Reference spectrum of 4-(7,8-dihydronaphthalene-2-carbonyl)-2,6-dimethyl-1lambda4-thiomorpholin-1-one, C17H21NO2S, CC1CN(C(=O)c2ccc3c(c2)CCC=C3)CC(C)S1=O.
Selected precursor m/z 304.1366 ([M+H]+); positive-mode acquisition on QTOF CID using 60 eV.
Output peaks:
- tall: 128.0624 [C10H8+], 127.0546 [C10H7+]
- medium: 157.0660 [C11H9O+]
